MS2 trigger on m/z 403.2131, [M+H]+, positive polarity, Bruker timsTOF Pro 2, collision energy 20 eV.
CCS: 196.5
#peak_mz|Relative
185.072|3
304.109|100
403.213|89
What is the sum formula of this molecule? C24H26N4O2. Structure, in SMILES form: C1CN(C(=O)c2ccc(NC(=O)c3ccc(-n4ccc(C)n4)cc3)cc2)CCC1C.
